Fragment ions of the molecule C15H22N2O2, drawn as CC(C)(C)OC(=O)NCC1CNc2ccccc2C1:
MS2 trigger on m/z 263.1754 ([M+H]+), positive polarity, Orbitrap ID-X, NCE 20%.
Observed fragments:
  146.0966 / 33.2 <C10H12N+>
  163.1231 / 74.6 <C10H15N2+>
  207.1131 / 100.0 <C11H15N2O2+>
